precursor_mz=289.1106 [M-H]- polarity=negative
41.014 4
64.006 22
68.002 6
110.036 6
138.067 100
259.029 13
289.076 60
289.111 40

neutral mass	290.1179
candidate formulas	C14H15FN4O2 (-0.1 ppm), C14H23FOS2 (+1.5 ppm), C15H19N2O2P (-1.9 ppm), C11H19ClF4N2 (+2.0 ppm); 15 CHNOPSFCl formulas within 5 ppm
formula	C14H15FN4O2
groups	urea; benzene ring; pyrrolidine; aryl fluoride
smiles	O=C(Nc1nc(Cc2ccc(F)cc2)no1)N1CCCC1
instrument	Orbitrap ID-X, MSn scans merged into one pseudo-MS2
collision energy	NCE 20/40/45/60 merged
